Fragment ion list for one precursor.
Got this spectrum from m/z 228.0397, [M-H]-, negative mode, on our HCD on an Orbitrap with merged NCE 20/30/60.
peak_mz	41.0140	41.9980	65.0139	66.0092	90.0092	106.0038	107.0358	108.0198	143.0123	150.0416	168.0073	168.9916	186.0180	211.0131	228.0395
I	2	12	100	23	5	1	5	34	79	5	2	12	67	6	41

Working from [M-H]-: M = 228.0397 + 1.0073 = 229.0470 Da.
Tolerance 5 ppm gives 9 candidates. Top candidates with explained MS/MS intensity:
C6H7F4N3O2 -2.0 ppm, 41%
C9H6F3N3O +3.0 ppm, 50%
C6H8ClN7O -4.0 ppm, 100%
C7H3N9O +4.0 ppm, 50%
C7H11F3NO2P -4.2 ppm, 5%
The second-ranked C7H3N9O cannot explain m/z 168.9916, whereas C6H8ClN7O assigns it as C5H2ClN4O-.
The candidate C6H8ClN7O wins on explained fragment intensity; error -4.0 ppm, RDBE 6.
Peak-by-peak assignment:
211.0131 C6H4ClN6O-, loss of ammonia (H3N)
168.9916 C5H2ClN4O-, loss of CH5N3
143.0123 C4H4ClN4-, loss of C2H3N3O
66.0092 C2N3-, loss of C4H7ClN4O
41.9980 CNO-, loss of C5H7ClN6; cyanate
To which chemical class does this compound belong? Pyrazines
We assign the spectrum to Amiloride, formula C6H8ClN7O, SMILES NC(N)=NC(=O)c1nc(Cl)c(N)nc1N.
